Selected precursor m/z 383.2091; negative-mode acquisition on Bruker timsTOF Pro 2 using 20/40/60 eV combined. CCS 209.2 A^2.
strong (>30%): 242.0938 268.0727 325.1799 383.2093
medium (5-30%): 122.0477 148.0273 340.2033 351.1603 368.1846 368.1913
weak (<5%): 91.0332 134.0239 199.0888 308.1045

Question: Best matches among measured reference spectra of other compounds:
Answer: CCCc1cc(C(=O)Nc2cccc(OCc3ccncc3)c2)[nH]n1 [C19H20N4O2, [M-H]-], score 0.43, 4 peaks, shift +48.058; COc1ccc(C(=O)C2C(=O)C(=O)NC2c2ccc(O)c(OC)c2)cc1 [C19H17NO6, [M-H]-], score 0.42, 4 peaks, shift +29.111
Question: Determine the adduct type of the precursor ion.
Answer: [M-H]-
Question: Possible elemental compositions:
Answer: C21H28N4O3 (+0.6 ppm), C18H32ClF3N2O (+2.2 ppm), C17H36O7S (-4.7 ppm), C13H33ClN8OS (-5.9 ppm); 59 CHNOPSFCl formulas within 10 ppm
Question: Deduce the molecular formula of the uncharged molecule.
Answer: C21H28N4O3
Question: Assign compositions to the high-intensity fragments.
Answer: 368.1846 C20H24N4O3-; 351.1603 C20H21N3O3-; 340.2033 C20H26N3O2-; 268.0727 C14H10N3O3-; 148.0273 C7H4N2O2-
Question: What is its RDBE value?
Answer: 10
Question: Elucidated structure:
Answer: COc1ccc(NC(=O)c2cc(C)n(C3CCCCC3)c2C)cc1NC(N)=O
